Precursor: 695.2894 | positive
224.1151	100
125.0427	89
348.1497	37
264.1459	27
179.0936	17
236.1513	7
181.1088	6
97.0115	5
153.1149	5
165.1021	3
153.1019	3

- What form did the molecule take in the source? [2M+H]+
- Formula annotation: C16H21N5O2S
- Which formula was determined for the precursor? C32H43N10O4S2+
- Give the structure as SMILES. CCC(NC(=O)N1CCN(c2cnn(C)c2)C(=O)C1)c1cccs1
- Instrument: Bruker timsTOF Pro 2
- CE: 40 eV
- CCS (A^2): 249.9
